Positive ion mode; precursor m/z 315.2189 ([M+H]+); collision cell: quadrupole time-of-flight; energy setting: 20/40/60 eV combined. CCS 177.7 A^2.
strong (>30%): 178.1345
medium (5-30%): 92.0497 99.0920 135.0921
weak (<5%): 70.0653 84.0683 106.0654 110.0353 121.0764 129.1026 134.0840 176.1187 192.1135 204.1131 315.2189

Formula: C18H26N4O
Rdbe: 8
Smiles: O=C(NCCC1=CCCC1)N1CCN(Cc2ccccn2)CC1
